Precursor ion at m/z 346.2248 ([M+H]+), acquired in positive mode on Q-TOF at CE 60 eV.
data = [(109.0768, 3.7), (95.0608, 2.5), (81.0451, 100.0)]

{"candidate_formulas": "C18H27N5O2 (+3.0 ppm), C12H29F2N5O4 (-3.6 ppm), C15H31ClF3N3 (+4.8 ppm), C13H27F4N5O (+6.8 ppm), C15H28F5N3 (-8.2 ppm); 17 CHNOPSFCl formulas within 10 ppm", "formula": "C18H27N5O2", "fragments": "109.0768 C6H9N2+, 81.0451 C4H5N2+", "smiles": "CCC(CC)n1ccc(CN2CC3COCC3(c3nnc(C)o3)C2)n1"}
